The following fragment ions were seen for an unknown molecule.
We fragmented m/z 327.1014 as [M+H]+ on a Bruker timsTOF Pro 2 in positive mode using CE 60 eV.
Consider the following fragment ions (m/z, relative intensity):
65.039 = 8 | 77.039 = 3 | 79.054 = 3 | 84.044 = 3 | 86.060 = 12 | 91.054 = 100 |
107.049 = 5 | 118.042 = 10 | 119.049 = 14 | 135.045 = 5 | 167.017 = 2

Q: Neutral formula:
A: C14H18N2O5S
Q: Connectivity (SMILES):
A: CNC(=O)C1CN(S(=O)(=O)c2cccc3c2OCC3)CCO1
